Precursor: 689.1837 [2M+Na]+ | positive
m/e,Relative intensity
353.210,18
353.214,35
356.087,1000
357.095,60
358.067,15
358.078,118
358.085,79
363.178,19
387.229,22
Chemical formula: C16H19N3OS2. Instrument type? Bruker timsTOF Pro 2. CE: 20 eV.
